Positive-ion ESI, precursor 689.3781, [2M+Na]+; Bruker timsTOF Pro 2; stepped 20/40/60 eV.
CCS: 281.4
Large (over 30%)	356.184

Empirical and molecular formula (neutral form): C19H27NO4
Assign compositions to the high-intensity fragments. 356.184 C19H27NNaO4+
